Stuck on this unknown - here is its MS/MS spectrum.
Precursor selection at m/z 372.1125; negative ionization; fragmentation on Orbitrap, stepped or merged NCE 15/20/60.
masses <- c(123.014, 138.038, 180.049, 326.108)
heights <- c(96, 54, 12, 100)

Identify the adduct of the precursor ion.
[M+HCOO]-
Write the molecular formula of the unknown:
C16H17N5OS
Functional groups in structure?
amide, aniline nitrogen, thioether, benzene ring, imidazole
Assigned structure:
CSc1ccc(NC(=O)CCNc2cnc3cnccn23)cc1
Identify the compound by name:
3-({IMIDAZO[1,2-A]PYRAZIN-3-YL}AMINO)-N-[4-(METHYLSULFANYL)PHENYL]PROPANAMIDE
